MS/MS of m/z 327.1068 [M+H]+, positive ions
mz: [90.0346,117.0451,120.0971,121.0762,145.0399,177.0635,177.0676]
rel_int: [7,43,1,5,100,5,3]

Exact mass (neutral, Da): 326.0991. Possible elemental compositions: C14H13F3N4O2 (+1.4 ppm), C12H18N6OS2 (+3.6 ppm), C16H14N4O4 (-6.1 ppm); 69 CHNOPSFCl formulas within 10 ppm. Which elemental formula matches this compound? C14H13F3N4O2. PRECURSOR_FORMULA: C14H14F3N4O2+. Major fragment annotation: 145.0399 C8H5N2O+; 117.0451 C7H5N2+. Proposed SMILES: NC(=O)C1CN(C(=O)c2ccc3[nH]cnc3c2)CC1C(F)(F)F. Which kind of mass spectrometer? Bruker timsTOF Pro 2. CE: 40 eV. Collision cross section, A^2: 196.6.
